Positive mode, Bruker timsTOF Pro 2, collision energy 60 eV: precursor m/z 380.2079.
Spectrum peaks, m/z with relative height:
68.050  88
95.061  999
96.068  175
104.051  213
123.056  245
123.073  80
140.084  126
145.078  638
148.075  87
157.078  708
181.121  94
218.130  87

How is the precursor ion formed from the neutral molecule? [M+H]+. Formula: C21H25N5O2. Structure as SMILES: Cn1cncc1CC(=O)NC1CC(Cn2ccnc2-c2ccccc2)CC1O.
